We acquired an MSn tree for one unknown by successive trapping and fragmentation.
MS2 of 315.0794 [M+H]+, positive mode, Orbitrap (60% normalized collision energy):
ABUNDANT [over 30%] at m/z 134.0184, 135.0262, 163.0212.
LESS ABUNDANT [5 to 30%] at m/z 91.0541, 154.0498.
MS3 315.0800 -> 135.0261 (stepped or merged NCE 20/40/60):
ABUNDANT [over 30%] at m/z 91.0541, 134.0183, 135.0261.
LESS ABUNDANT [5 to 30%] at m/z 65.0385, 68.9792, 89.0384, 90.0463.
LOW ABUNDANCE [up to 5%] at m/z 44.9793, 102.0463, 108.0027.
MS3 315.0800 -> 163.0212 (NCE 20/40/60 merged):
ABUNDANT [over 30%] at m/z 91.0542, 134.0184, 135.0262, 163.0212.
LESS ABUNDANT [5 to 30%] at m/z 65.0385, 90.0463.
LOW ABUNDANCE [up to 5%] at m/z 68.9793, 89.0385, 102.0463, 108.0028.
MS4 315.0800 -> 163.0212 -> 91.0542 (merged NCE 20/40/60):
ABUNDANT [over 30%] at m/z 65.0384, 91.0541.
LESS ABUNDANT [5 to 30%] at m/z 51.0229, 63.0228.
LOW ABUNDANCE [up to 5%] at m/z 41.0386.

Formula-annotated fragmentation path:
C16H15N2O3S+ -(C8H8N2O3)-> C8H7S+
C16H15N2O3S+ -(C7H8N2O2)-> C9H7OS+
FORMULA: C16H14N2O3S
SMILES: Cn1cccc(C(=O)NCc2cc(-c3ccoc3)cs2)c1=O
